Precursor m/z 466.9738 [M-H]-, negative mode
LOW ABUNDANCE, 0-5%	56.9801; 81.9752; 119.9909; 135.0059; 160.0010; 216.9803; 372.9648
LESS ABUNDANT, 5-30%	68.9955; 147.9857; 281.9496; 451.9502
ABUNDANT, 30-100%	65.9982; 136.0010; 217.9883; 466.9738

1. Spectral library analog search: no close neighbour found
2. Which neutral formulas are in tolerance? C16H10Cl2N6O5S (+0.1 ppm), C13H11F6N2O4PS2 (+1.9 ppm), C11H5Cl2F3N10O4 (-2.9 ppm), C16H12ClF3N2O5S2 (-3.7 ppm), C23H8F3O4PS (-4.8 ppm); 216 CHNOPSFCl formulas within 5 ppm
3. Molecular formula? C16H12ClF3N2O5S2
4. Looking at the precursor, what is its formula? C16H11ClF3N2O5S2-
5. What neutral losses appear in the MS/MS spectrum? CH3 (a methyl radical) to 451.9502
6. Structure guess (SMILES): COc1cc(Cl)c(NS(=O)(=O)c2cc(-c3cc(C(F)(F)F)on3)cs2)c(OC)c1
7. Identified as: N-(2-chloro-4,6-dimethoxyphenyl)-4-[5-(trifluoromethyl)-1,2-oxazol-3-yl]thiophene-2-sulfonamide
8. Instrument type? Orbitrap ID-X, MSn scans merged into one pseudo-MS2
9. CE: merged NCE 20/30/40/60
